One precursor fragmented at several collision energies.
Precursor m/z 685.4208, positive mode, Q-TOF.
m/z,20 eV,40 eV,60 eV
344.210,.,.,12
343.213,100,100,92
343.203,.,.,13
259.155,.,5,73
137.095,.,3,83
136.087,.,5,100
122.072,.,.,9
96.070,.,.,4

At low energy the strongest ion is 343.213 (C19H27N4O2+), but at high energy 136.087 (C7H10N3+) outgrows it.
1. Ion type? [2M+H]+
2. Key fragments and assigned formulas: 343.213 C19H27N4O2+, 259.155 C14H19N4O+, 136.087 C7H10N3+
3. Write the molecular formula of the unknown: C19H26N4O2
4. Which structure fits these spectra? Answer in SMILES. CN(C(=O)C(C)(C)C)c1ccc(OCc2nnc(C3CC3)n2C)cc1
